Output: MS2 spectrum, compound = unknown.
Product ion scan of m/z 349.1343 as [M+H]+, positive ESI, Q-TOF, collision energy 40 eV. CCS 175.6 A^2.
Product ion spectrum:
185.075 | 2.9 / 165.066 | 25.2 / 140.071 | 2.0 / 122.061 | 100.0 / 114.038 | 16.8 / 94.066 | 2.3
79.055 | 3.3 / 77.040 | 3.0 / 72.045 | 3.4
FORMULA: C16H20N4O3S
SMILES: COc1cccc(CNC(=O)N2CCOC(c3nc(C)cs3)C2)n1
